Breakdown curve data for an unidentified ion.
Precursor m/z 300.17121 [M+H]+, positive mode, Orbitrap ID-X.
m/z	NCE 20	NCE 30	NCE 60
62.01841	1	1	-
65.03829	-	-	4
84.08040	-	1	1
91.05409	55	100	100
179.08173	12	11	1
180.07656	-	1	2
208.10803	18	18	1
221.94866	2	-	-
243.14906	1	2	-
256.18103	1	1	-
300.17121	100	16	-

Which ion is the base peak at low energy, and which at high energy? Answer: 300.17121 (C17H22N3O2+) and 91.05409 (C7H7+), respectively.
Annotate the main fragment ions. 208.10803 C10H14N3O2+, 179.08173 C9H11N2O2+, 91.05409 C7H7+
Neutral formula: C17H21N3O2
What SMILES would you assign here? Cn1c(=O)cc(N2CCCCC2)n(Cc2ccccc2)c1=O
